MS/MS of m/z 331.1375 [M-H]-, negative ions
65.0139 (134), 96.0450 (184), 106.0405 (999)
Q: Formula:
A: C17H18F2N4O
Q: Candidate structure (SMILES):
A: O=C(C1NCc2[nH]ncc21)N1CCC(c2cccc(F)c2F)CC1
Q: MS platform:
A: Orbitrap ID-X
Q: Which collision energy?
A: NCE 60%
